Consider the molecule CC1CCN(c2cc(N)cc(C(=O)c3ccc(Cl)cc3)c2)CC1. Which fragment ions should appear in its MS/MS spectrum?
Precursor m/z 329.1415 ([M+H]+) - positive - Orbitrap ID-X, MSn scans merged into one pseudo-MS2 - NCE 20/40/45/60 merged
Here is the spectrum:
145.076 | 100 = C9H9N2+; 125.015 | 76 = C7H6Cl+; 259.100 | 67 = C15H16ClN2+; 106.065 | 57; 204.126 | 54 = C12H16N2O+; 133.076 | 53 = C8H9N2+; 121.076 | 53 = C7H9N2+; 128.049 | 37 = C9H6N+; 132.068 | 37 = C8H8N2+; 134.084 | 34 = C8H10N2+; 329.141 | 34 = C19H22ClN2O+; 93.057 | 24 = C6H7N+
